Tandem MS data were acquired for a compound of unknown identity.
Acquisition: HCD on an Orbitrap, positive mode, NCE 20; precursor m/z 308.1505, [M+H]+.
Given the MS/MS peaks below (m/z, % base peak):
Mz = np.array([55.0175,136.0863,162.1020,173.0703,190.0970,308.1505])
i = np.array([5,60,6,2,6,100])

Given [M+H]+, one obtains M = 308.1505 - 1.0073 = 307.1432 Da.
Filtering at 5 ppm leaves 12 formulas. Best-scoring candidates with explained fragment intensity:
C17H17N5O -0.3 ppm, 100%
C9H19ClFN9 -1.2 ppm, 86%
C9H21N7O3S +1.8 ppm, 84%
C14H18FN5O2 -4.0 ppm, 100%
Equal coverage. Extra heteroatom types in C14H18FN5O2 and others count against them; C17H17N5O stands (-0.3 ppm, RDBE 12).
Explaining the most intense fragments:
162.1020 C9H12N3+, loss of C8H6N2O
136.0863 C7H10N3+, loss of C10H8N2O
Observed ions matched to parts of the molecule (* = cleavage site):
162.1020 *C1CN(c2nc(C)cnc2C)C1
Structure: Cc1cnc(C)c(N2CC(c3nc(-c4ccccc4)no3)C2)n1 (C17H17N5O).
